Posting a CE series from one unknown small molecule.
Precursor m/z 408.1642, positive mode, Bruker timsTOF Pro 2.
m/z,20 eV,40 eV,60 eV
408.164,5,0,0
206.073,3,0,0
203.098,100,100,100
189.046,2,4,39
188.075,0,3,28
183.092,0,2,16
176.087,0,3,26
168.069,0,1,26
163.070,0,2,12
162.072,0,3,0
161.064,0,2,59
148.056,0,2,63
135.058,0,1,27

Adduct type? [M+H]+
For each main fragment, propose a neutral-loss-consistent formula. 203.098 C12H12FN2+; 189.046 C10H6FN2O+; 183.092 C12H11N2+; 148.056 C9H7FN+
Based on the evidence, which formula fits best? C22H19F2N5O
Candidate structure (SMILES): Cc1cnn(-c2ccc(C(C)NC(=O)c3c[nH]nc3-c3ccccc3F)cc2F)c1
